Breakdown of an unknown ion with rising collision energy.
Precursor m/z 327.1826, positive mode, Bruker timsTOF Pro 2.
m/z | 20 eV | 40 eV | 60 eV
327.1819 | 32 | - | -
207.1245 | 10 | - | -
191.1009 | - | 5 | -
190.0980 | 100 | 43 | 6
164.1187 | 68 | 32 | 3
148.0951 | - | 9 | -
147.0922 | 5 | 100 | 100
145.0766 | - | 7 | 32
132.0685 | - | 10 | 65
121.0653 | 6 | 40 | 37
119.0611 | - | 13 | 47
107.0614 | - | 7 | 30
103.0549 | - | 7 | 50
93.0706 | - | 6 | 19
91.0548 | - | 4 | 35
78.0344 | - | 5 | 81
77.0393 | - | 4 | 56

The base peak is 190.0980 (C10H12N3O+) when the collision energy is low and 147.0922 (C9H11N2+) when it is high.
{"adduct": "[M+H-NH3]+", "fragments": "190.0980 C10H12N3O+; 164.1187 C9H14N3+; 147.0922 C9H11N2+; 145.0766 C9H9N2+; 132.0685 C8H8N2+; 119.0611 C7H7N2+; 107.0614 C6H7N2+; 78.0344 C5H4N+", "formula": "C18H25N5O2", "smiles": "COC1CC(c2nc(C)c(C)[nH]2)N(c2ccc(C(=O)N(C)C)cn2)C1"}
